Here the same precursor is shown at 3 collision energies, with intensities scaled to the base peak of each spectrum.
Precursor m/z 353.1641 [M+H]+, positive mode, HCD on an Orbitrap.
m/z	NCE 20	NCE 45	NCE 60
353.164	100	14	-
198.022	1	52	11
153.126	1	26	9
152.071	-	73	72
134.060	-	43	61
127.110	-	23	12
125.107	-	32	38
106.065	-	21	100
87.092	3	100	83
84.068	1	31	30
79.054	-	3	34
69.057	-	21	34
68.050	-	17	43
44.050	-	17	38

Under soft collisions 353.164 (C16H25N4O3S+) leads; under hard collisions 106.065 (C7H8N+) leads.
Fragments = 198.022 C8H8NO3S+; 153.126 C8H15N3+; 134.060 C8H8NO+; 127.110 C6H13N3+; 125.107 C7H13N2+; 106.065 C7H8N+; 87.092 C4H11N2+; 84.068 C4H8N2+
Formula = C16H24N4O3S
Smiles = Cc1ccc(S(=O)(=O)N2CCC(N3CCNCC3)C2)cc1C(N)=O
